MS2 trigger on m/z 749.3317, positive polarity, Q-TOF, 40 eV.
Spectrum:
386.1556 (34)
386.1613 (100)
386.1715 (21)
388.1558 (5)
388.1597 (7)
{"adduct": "[2M+Na]+", "formula": "C17H25N5O2S"}
